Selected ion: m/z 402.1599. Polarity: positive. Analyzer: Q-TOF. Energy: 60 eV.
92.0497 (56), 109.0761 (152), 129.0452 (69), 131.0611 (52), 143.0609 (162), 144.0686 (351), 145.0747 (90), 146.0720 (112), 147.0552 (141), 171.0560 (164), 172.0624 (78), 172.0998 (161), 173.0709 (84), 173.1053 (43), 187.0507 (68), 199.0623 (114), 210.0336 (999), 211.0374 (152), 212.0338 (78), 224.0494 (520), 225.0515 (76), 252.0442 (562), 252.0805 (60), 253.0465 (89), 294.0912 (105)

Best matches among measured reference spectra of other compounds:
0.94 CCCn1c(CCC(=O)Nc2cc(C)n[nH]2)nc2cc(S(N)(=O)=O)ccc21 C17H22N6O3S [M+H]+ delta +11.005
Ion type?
[M+H]+
What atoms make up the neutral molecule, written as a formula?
C19H23N5O3S
Rings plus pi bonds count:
11
Detected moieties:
amide, sulfonamide, benzene ring, pyridine, imidazole
Translate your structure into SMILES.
CCCn1c(CCC(=O)Nc2ccc(C)cn2)nc2cc(S(N)(=O)=O)ccc21
What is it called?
N-(5-methylpyridin-2-yl)-3-(1-propyl-5-sulfamoyl-1H-1,3-benzodiazol-2-yl)propanamide
